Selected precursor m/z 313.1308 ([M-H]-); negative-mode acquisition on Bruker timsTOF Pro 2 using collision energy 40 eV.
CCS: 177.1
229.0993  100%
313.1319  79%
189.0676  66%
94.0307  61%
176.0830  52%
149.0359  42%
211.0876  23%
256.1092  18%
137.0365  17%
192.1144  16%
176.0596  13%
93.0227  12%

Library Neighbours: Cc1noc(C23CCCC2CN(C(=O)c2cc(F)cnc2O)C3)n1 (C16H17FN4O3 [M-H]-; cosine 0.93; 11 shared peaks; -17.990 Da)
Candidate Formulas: C16H18N4O3 (+0.6 ppm), C13H22ClF3N2O (+2.5 ppm), C15H22O7 (+4.8 ppm), C16H18F4N2 (-8.1 ppm); 41 CHNOPSFCl formulas within 10 ppm
Formula: C16H18N4O3
Precursor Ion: C16H17N4O3-
Smiles: n1oc(C23CCCC2CN(C(=O)c2cccnc2O)C3)nc1C
